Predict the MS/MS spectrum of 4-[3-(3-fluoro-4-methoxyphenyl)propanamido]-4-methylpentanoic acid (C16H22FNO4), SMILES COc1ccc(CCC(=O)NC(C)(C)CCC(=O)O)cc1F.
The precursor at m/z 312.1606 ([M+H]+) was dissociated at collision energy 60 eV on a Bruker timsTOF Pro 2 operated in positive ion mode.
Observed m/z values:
S [over 30%]:
139.0559
M [5 to 30%]:
77.0395 96.0377 105.0341 109.0457 124.0324
W [up to 5%]:
69.0710 91.0552 97.0654 114.0920
Ion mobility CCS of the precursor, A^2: 172.7
